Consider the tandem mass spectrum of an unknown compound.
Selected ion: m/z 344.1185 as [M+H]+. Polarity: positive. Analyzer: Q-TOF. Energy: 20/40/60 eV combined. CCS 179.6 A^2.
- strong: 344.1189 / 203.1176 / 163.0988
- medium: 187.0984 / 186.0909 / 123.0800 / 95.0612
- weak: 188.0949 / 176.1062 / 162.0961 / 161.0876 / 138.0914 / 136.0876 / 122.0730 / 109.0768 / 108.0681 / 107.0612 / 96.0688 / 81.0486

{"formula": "C16H17N5O2S", "smiles": "Cc1cc(C)nc(-n2nc(C)cc2NS(=O)(=O)c2ccccc2)n1"}
